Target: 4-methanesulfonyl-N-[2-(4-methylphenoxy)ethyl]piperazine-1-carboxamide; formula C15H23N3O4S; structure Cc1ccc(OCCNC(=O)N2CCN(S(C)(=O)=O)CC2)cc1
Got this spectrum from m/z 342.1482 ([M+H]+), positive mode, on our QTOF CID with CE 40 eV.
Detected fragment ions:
m/z, rel. int.
71.060, 43
85.076, 630
86.084, 607
87.055, 456
87.092, 733
95.049, 41
99.055, 59
112.063, 311
113.071, 529
127.051, 105
133.065, 39
135.045, 65
149.038, 75
154.098, 36
165.070, 1000
167.066, 73
178.087, 44
191.049, 325
234.091, 691
236.090, 58
CCS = 176.5
